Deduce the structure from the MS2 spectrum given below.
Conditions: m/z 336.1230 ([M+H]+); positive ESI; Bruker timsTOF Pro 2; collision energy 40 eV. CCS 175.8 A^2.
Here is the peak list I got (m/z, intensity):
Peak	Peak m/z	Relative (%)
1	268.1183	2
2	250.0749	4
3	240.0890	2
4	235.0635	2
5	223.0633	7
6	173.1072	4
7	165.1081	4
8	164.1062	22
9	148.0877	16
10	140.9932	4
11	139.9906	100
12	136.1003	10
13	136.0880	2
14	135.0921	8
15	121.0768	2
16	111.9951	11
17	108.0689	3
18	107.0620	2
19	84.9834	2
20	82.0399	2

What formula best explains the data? C15H18ClN5O2. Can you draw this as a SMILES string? COCc1n[nH]c(C2CCCCN2C(=O)c2ccncc2Cl)n1.
